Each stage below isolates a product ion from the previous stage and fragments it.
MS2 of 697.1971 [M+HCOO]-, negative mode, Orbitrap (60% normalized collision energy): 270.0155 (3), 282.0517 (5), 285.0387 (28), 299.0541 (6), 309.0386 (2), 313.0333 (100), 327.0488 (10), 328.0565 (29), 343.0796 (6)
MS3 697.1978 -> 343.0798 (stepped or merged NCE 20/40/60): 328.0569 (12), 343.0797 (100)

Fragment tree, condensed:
C31H37O18- -(C13H22O11)-> C18H15O7-
Question: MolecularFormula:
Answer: C30H36O16
Question: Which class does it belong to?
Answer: Flavonoid glycosides
Question: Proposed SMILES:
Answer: COc1cc(-c2cc(=O)c3c(O)cc(OC4OC(COC5OC(C)C(O)C(O)C5O)C(O)C(O)C4O)cc3o2)cc(OC)c1OC
